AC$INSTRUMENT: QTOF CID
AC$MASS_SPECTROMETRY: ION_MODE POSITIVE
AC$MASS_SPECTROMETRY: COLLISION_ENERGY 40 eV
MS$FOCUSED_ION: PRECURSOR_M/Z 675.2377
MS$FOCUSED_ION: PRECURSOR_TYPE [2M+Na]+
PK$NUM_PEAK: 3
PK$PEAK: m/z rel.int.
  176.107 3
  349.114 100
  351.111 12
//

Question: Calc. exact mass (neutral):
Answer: 326.1235
Question: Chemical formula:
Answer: C14H22N4OS2
Question: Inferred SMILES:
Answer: CC(Sc1nnc(NC2CC2)s1)C(=O)N1CCCCCC1
